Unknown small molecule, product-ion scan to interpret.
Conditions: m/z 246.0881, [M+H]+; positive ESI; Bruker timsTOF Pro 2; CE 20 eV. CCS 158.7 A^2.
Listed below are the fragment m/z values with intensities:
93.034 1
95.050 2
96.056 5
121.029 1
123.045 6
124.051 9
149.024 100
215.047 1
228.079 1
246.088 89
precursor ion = C12H12N3O3+
formula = C12H11N3O3
smiles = Cn1cc(NC(=O)c2ccc3c(c2)OCO3)cn1
